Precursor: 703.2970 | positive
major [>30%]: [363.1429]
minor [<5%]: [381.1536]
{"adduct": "[2M+Na]+", "neutral_mass": "340.1535", "formula": "C18H20N4O3", "precursor_ion": "C36H40N8NaO6+", "fragments": "363.1429 C18H20N4NaO3+", "rdbe": "11", "instrument": "Bruker timsTOF Pro 2", "collision_energy": "20 eV", "ccs": "260.4"}
